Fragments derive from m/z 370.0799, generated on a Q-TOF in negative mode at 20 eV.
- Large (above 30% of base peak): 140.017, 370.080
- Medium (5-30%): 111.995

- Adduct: [M-H]-
- Formula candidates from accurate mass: C22H11F2N3O (+0.4 ppm), C19H18ClN3OS (+3.4 ppm), C11H19F2N5O3S2 (-6.9 ppm), C21H13N3O4 (-9.2 ppm), C13H23Cl2N3O3S (+9.3 ppm); 129 CHNOPSFCl formulas within 10 ppm
- What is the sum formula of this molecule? C19H18ClN3OS
- Proposed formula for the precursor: C19H17ClN3OS-
- What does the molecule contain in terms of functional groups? amide, benzene ring, pyridine, thiazole, aryl chloride
- What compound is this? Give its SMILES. Cc1ccc(-c2nc(C)c(C(C)NC(=O)c3ccncc3Cl)s2)cc1
